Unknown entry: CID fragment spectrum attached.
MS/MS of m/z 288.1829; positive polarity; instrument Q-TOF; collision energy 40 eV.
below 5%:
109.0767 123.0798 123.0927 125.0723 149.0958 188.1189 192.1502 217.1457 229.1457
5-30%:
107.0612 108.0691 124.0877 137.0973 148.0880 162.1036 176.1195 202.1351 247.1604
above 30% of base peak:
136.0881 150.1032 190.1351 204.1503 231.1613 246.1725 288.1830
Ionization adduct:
[M+H]+
Which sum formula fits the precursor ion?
C15H22N5O+
Which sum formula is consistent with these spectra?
C15H21N5O
Molecule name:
2,4-dimethyl-6-{3-[(5-methyl-1,2,4-oxadiazol-3-yl)methyl]piperidin-1-yl}pyrimidine
Structure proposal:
Cc1cc(N2CCCC(Cc3noc(C)n3)C2)nc(C)n1
